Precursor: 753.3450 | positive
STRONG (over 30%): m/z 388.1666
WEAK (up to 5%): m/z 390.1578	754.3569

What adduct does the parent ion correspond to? [2M+Na]+. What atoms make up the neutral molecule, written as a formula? C18H27N3O3S. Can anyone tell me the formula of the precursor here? C36H54N6NaO6S2+. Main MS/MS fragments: 388.1666 C18H27N3NaO3S+. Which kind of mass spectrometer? Bruker timsTOF Pro 2. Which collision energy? 20 eV. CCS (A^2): 267.2.
